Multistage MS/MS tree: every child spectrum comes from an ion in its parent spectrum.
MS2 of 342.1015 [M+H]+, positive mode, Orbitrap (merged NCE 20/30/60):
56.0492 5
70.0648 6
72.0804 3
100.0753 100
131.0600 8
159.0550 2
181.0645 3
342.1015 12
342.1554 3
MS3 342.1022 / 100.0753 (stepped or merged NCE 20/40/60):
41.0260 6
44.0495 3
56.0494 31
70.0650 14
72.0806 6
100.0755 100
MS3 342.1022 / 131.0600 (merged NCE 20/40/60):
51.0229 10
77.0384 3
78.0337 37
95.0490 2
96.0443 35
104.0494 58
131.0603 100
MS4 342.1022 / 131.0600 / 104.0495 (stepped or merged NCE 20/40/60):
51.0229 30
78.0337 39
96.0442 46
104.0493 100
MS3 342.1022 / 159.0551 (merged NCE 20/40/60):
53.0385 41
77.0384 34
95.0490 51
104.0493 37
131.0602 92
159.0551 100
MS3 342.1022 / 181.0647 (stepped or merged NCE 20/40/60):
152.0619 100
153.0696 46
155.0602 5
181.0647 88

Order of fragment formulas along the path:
C16H16N5O2S+, minus C11H6N4OS gives C5H10NO+
formula: C16H15N5O2S
smiles: c1ccc2oc(-c3nn4c(CN5CCOCC5)nnc4s3)cc2c1
